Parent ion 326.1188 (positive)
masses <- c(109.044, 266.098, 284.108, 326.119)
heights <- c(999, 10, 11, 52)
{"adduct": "[M+H]+", "formula": "C19H16FNO3", "fragments": "109.044 C7H6F+", "diagnostic_ions": "109.044 = fluorobenzyl", "smiles": "COC(=O)c1cc(OCc2ccccc2F)c2cc(C)ccc2n1", "instrument": "Orbitrap ID-X", "collision_energy": "30% (normalized)"}
